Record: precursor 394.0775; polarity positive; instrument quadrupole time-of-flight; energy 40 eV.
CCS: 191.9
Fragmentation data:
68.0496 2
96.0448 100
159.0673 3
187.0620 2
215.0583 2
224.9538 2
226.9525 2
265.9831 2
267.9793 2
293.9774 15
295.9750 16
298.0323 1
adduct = [M+H]+
formula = C17H20BrN3O3
groups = amide; primary amine; benzene ring; pyrrolidine; aryl bromide
name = 1-(1-{3-bromo-4-[(3-methyl-1,2-oxazol-5-yl)methoxy]benzoyl}pyrrolidin-3-yl)methanamine
smiles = Cc1cc(COc2ccc(C(=O)N3CCC(CN)C3)cc2Br)on1
